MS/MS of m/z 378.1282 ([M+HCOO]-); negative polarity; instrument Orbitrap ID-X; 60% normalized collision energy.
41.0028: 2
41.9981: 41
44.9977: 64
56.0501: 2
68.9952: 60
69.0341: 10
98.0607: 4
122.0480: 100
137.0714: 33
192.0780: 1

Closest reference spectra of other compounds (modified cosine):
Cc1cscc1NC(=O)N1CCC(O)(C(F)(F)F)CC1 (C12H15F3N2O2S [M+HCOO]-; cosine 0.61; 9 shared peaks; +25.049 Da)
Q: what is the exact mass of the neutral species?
333.1300
Based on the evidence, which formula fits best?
C14H18F3N3O3
Report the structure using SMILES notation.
c1(OC)ncc(C)cc1NC(=O)N1CCC(O)(C(F)(F)F)CC1
